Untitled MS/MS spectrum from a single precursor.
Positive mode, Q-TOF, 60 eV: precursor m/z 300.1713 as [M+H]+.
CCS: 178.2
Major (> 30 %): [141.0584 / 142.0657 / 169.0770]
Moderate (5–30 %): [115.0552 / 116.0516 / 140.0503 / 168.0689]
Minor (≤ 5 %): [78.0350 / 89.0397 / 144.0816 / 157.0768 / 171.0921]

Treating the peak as [M+H]+ leaves a neutral of 300.1713 - 1.0073 = 299.1640 Da.
At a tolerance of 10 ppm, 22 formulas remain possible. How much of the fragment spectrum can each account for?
C17H21N3O2 +2.2 ppm, 96%
C9H25N5O4S +4.3 ppm, 83%
C12H19F2N7 -9.9 ppm, 79%
Of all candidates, C17H21N3O2 explains the product ions best (+2.2 ppm, RDBE 9).
Fragment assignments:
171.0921 C11H11N2+, loss of C6H11NO2
169.0770 C11H9N2+, loss of C6H13NO2
168.0689 C11H8N2+, loss of C6H14NO2
140.0503 C10H6N+, loss of C7H16N2O2
116.0516 C8H6N+, loss of C9H16N2O2
Fragment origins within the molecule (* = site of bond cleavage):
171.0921 *Cc1ccc(-c2ccccn2)nc1
169.0770 *Cc1ccc(-c2ccccn2)nc1
168.0689 *Cc1ccc(-c2ccccn2)nc1
The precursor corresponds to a C17H21N3O2 species with structure OCC1CN(Cc2ccc(-c3ccccn3)nc2)CCC1O.
Note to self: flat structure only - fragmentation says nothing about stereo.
